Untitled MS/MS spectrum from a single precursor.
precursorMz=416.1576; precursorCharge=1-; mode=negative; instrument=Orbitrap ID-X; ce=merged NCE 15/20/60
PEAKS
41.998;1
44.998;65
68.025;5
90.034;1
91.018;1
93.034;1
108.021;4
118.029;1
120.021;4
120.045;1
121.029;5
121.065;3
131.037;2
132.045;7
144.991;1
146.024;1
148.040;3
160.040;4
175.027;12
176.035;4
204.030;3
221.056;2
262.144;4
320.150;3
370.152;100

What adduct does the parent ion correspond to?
[M+HCOO]-
Proposed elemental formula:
C18H21N5O4
Contained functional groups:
amide, benzene ring, piperidine
Predicted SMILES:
O=C(NCC(=O)N1CCC(Cn2ccnn2)CC1)c1ccc2c(c1)OCO2
